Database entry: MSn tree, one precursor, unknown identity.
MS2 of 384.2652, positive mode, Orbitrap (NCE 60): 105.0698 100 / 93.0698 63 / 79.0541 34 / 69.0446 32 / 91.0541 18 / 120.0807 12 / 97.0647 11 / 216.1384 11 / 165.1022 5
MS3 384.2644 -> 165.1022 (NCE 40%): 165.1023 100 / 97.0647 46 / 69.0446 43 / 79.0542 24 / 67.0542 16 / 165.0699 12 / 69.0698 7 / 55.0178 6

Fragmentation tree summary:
C23H34N3O2+ -(C14H21NO)-> C9H13N2O+
Adduct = [M+H]+
Formula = C23H33N3O2
Smiles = OC1CC(Cn2cccn2)CC1NCc1ccccc1COC1CCCCC1
